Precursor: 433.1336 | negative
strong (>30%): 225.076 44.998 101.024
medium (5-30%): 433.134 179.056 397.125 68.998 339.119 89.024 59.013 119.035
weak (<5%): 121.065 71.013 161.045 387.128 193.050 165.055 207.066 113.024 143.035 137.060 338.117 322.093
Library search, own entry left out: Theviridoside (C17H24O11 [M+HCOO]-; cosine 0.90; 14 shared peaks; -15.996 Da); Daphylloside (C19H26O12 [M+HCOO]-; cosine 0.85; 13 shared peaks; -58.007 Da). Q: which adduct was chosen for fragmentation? [M+HCOO]-. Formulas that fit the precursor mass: C21H22ClFN2O2 (0.0 ppm), C16H27F3O3S2 (+0.1 ppm), C14H21F5N4OS (-0.6 ppm), C12H23F6N2O3P (+0.9 ppm), C17H24O10 (-4.0 ppm); 64 CHNOPSFCl formulas within 5 ppm. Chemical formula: C17H24O10. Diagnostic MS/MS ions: 59.013 = acetate or sugar cross-ring ion. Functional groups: ester; ketone; alcohol; methoxy; glycoside. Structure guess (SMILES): COC(=O)C1=COC(OC2OC(CO)C(O)C(O)C2O)C2C(C)CC(=O)C12. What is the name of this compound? Verbenalin. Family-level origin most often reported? Verbenaceae. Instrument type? Orbitrap ID-X. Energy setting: NCE 15/20/60 merged.
